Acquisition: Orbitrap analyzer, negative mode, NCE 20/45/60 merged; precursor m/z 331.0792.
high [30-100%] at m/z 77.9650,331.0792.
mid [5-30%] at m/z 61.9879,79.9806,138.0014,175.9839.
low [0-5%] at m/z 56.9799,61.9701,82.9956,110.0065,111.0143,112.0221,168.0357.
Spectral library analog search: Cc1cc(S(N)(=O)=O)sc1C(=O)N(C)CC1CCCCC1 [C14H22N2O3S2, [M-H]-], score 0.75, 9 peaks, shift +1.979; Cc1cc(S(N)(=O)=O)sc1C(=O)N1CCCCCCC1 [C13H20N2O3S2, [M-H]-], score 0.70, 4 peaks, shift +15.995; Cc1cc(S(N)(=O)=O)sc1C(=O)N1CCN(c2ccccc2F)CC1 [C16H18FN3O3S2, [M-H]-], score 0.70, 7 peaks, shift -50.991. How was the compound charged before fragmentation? [M-H]-. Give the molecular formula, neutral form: C13H20N2O4S2. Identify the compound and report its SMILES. NS(=O)(=O)c1cc(C)c(C(=O)N(C)CC2CCCOC2)s1.
